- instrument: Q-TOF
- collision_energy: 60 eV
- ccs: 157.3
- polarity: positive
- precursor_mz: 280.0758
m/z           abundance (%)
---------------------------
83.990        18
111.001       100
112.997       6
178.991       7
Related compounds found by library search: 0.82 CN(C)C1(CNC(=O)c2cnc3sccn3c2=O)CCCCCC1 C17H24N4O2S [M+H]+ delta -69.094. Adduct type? [M+H]+. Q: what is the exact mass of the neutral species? 279.0678. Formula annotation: C12H13N3O3S. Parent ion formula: C12H14N3O3S+. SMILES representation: O=C(NCC1CCCO1)c1cnc2sccn2c1=O.
